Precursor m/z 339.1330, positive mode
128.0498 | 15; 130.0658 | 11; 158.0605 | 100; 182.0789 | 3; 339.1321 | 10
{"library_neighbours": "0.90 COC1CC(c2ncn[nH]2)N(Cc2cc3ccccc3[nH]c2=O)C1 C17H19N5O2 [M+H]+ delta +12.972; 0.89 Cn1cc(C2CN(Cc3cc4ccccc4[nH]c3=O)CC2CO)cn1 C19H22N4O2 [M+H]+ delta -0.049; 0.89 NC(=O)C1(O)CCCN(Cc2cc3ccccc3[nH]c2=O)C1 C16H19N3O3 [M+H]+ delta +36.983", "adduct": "[M+H]+", "formula": "C17H17F3N2O2", "fragments": "182.0789 C7H11F3NO+; 158.0605 C10H8NO+; 128.0498 C9H6N+", "smiles": "O=C(c1cnc2ccccc2c1)N1CCCC(O)(C(F)(F)F)CC1", "instrument": "Bruker timsTOF Pro 2", "collision_energy": "40 eV"}
